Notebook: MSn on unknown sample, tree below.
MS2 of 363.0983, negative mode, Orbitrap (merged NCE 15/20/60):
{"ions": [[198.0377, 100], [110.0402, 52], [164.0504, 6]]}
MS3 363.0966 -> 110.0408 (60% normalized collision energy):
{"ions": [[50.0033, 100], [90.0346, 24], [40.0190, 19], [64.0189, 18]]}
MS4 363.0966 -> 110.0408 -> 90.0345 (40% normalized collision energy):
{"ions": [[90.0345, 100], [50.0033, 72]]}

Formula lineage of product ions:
C18H17F2N2O2S- -(C12H12FNO2S)-> C6H5FN- -(FH)-> C6H4N-
{"adduct": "[M-H]-", "formula": "C18H18F2N2O2S", "smiles": "O=C(CCSCCC(=O)Nc1cccc(F)c1)Nc1cccc(F)c1"}
